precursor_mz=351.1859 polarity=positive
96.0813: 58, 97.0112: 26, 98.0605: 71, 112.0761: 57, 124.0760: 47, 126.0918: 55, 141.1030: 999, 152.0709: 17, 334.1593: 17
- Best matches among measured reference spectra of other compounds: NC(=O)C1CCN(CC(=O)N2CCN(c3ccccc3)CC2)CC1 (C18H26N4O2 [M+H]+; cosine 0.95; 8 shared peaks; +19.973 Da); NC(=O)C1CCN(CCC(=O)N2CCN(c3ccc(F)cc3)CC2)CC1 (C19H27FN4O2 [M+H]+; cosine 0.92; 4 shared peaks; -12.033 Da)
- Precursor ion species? [M+H]+
- What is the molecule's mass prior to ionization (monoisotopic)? 350.1776
- Which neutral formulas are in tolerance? C17H26N4O2S (+2.8 ppm), C14H25ClF2N6 (-3.2 ppm), C9H22F4N8O2 (-4.5 ppm), C19H27ClN2O2 (+7.2 ppm), C14H28Cl2N6 (+9.6 ppm); 43 CHNOPSFCl formulas within 10 ppm
- What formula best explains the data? C17H26N4O2S
- How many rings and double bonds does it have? 7
- Write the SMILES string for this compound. NC(=O)C1CCN(CC(=O)N2CCN(Cc3ccsc3)CC2)CC1
- Instrument: Bruker timsTOF Pro 2
- Energy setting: 40 eV
- Collision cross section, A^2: 192.6
